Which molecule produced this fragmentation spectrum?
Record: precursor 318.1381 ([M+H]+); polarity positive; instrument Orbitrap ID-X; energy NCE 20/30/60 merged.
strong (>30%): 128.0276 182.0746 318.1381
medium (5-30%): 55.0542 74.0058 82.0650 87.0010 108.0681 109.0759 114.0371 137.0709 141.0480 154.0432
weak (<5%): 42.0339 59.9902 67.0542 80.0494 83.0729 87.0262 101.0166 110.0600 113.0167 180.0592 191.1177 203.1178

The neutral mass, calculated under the [M+H]+ assumption, is 318.1381 - 1.0073 = 317.1308 Da.
Mass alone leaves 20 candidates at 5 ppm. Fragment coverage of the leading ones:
C15H19N5OS -0.7 ppm, 100%
C9H18F3N5O4 -0.8 ppm, 71%
C12H17F2N5O3 +2.8 ppm, 78%
C12H20FN5O2S -4.3 ppm, 100%
Equal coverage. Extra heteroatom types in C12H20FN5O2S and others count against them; C15H19N5OS stands (-0.7 ppm, RDBE 9).
Formulas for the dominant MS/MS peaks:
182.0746 C8H12N3S+, loss of C7H8N2O
141.0480 C6H9N2S+, loss of C9H11N3O
128.0276 C4H6N3S+, loss of C11H14N2O
109.0759 C6H9N2+, loss of C9H11N3OS
87.0010 C2H3N2S+, loss of C13H17N3O
82.0650 C5H8N+, loss of C10H12N4OS
55.0542 C4H7+, loss of C11H13N5OS
Putative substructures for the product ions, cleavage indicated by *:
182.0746 *CC1CCN(c2nc(C)ns2)C1
87.0010 *c1nsc(*)n1
82.0650 *CC1CCN(*)C1
Formula C15H19N5OS - structure Cc1nsc(N2CCC(COc3ccc(C4CC4)nn3)C2)n1.
